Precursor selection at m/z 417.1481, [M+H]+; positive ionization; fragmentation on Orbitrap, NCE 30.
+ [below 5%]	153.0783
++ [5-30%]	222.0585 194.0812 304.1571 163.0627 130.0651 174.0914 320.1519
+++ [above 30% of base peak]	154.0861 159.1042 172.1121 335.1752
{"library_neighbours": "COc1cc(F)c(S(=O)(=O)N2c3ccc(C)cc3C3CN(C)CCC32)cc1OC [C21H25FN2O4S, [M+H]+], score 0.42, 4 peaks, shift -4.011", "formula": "C21H24N2O5S", "groups": "amide, sulfone, methoxy, benzene ring, indole", "smiles": "CCCn1cc(S(=O)(=O)CC(=O)Nc2ccc(OC)cc2OC)c2ccccc21"}
